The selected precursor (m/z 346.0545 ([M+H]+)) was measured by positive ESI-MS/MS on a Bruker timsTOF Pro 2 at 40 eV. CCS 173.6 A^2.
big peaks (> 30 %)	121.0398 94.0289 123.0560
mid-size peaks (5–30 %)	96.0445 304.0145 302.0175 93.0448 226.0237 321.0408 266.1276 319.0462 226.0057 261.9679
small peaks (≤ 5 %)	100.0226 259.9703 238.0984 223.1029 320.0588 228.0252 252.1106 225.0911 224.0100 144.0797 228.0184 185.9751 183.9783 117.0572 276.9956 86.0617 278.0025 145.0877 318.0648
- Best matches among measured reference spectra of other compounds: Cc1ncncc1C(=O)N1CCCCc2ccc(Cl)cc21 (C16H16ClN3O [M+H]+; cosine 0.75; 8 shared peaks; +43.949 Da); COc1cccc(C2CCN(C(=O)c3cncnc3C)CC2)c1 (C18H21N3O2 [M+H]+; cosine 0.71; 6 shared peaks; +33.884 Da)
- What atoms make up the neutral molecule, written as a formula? C16H16BrN3O
- Elemental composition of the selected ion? C16H17BrN3O+
- Which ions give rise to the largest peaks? 266.1276 C16H16N3O+, 252.1106 C15H14N3O+, 238.0984 C14H12N3O+, 226.0237 C10H13BrN+, 123.0560 C6H7N2O+, 121.0398 C6H5N2O+, 96.0445 C5H6NO+, 93.0448 C5H5N2+
- Detected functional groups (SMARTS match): amide, benzene ring, pyrimidine, aryl bromide
- What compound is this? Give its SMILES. c1cc(Br)cc2c1N(C(=O)c1cncnc1C)CCCC2
